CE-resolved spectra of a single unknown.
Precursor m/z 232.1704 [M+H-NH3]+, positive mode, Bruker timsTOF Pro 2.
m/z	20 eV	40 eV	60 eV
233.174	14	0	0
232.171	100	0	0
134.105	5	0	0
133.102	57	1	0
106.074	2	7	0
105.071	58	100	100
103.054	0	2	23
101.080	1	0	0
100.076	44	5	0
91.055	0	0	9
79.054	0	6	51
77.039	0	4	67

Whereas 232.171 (C15H22NO+) is the most intense fragment under gentle conditions, 105.071 (C8H9+) prevails under harsh ones.
- Deduce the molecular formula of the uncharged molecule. C15H24N2O
- Structure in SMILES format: Cc1ccc(CC(C)N(C)C(=O)CCCN)cc1
